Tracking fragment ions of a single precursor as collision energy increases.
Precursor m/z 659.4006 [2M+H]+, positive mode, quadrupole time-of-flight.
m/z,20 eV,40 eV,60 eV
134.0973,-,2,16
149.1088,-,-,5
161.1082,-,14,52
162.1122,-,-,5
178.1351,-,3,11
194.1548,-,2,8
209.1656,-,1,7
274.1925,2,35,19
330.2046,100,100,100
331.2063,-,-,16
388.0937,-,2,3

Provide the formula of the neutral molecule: C16H23N7O. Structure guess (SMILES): CC1CC(CNC(=O)CC2CCC2)CN1c1ccc2nnnn2n1.
